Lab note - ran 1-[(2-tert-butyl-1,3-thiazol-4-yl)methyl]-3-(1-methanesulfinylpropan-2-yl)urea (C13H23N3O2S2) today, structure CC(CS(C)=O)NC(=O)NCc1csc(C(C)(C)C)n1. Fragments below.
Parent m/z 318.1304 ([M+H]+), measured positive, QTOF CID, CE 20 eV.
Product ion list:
104.0527[0.03] <C4H10NS+>;122.0639[1.00] <C4H12NOS+>;148.0429[0.06] <C5H10NO2S+>;154.0689[0.27] <C8H12NS+>;171.0957[0.39] <C8H15N2S+>;183.0457[0.07];197.0748[0.86] <C9H13N2OS+>;199.0723[0.06];254.1329[0.25] <C12H20N3OS+>;318.1311[0.35] <C13H24N3O2S2+>
CCS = 172.7
